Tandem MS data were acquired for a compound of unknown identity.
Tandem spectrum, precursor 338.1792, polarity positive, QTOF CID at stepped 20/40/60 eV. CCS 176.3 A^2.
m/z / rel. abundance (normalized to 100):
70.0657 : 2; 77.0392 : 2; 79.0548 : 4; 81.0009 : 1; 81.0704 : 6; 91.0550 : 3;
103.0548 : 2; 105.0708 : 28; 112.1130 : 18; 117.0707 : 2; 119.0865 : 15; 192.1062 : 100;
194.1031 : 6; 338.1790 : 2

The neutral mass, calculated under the [M+H]+ assumption, is 338.1792 - 1.0073 = 337.1719 Da.
Even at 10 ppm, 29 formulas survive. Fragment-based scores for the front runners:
C16H21F2N5O +1.5 ppm, 100%
C18H27NO3S +2.3 ppm, 100%
C14H26F2N3O2P -3.4 ppm, 98%
C16H24FN5S -5.1 ppm, 100%
Equally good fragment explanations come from C18H27NO3S and C16H21F2N5O. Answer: C18H27NO3S, with +2.3 ppm error and RDBE 6.
Main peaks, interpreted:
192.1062 C8H18NO2S+, loss of C10H10O
119.0865 C9H11+, loss of C9H17NO3S
112.1130 C7H14N+, loss of C11H14O3S
105.0708 C8H9+, loss of C10H19NO3S
81.0704 C6H9+, loss of C12H19NO3S
79.0548 C6H7+, loss of C12H21NO3S
Candidate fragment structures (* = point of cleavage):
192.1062 *N(C)C1CCCCC1S(C)(=O)=O
119.0865 *CCc1ccc(C)cc1
112.1130 *C1CCCCC1N(*)C
105.0708 *Cc1ccc(C)cc1
Solution: N-(2-methanesulfonylcyclohexyl)-N-methyl-3-(4-methylphenyl)propanamide (C18H27NO3S), SMILES Cc1ccc(CCC(=O)N(C)C2CCCCC2S(C)(=O)=O)cc1.
